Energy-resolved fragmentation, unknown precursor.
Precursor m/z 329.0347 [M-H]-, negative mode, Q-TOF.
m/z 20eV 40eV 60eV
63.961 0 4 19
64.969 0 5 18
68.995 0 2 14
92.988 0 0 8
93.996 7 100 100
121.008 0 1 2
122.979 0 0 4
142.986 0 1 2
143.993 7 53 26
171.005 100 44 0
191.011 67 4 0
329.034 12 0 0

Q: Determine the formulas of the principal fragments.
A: 143.993 C2H4F2NO2S-; 93.996 CH4NO2S-; 68.995 CF3-; 64.969 HO2S-; 63.961 O2S-
Q: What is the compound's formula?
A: C11H14ClF3N2O2S
Q: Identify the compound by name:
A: {[2-(4-chlorophenyl)ethyl](methyl)sulfamoyl}(2,2,2-trifluoroethyl)amine
Q: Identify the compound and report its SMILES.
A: CN(CCc1ccc(Cl)cc1)S(=O)(=O)NCC(F)(F)F
